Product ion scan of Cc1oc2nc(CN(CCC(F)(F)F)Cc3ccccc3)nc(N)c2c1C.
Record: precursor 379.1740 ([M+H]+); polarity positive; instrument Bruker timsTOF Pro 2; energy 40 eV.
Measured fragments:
| 91.055 | 100 |
| 135.056 | 5 |
| 149.072 | 9 |
| 161.072 | 5 |
| 176.083 | 77 |
| 219.105 | 7 |
| 227.093 | 6 |
| 247.100 | 8 |
| 266.130 | 3 |
| 267.106 | 4 |
| 287.112 | 34 |
CCS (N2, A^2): 185.8
